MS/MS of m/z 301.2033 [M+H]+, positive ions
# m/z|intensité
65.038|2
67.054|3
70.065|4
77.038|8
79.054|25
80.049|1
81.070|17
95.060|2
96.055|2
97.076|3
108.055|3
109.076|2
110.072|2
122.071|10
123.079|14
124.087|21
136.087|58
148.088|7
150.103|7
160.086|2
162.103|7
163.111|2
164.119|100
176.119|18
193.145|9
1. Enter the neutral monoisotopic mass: 300.1950
2. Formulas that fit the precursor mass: C9H26ClFN8 (+2.4 ppm), C16H29ClN2O (-2.7 ppm), C17H24N4O (+3.4 ppm), C12H24F4N4 (+7.7 ppm), C14H28N4OS (-7.9 ppm); 11 CHNOPSFCl formulas within 10 ppm
3. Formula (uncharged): C17H24N4O
4. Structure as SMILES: O=C(C1CC1C1CC1)N1CCCC(c2nnc3n2CCC3)C1
5. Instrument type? Bruker timsTOF Pro 2
6. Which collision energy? 60 eV
7. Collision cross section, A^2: 173.1
